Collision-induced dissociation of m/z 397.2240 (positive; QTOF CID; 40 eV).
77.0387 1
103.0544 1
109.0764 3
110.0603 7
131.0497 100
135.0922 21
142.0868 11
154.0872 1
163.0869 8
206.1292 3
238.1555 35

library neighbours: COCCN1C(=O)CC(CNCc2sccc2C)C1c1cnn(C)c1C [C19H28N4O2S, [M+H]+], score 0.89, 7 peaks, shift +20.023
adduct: [M+H]+
formula: C22H28N4O3
rdbe: 11
smiles: COCCN1C(=O)CC(CNCc2cc3ccccc3o2)C1c1cnn(C)c1C
